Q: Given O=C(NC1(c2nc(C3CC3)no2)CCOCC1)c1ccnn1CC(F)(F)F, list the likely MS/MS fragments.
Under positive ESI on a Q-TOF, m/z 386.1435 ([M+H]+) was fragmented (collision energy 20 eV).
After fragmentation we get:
mz,intensity,formula
193.098,999,
386.145,606,C16H19F3N5O3+
276.096,307,C11H13F3N3O2+
163.087,181,
258.086,89,C11H11F3N3O+
177.028,75,C6H4F3N2O+
194.054,56,C6H7F3N3O+
246.086,31,C10H11F3N3O+
Ion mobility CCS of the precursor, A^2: 180.7
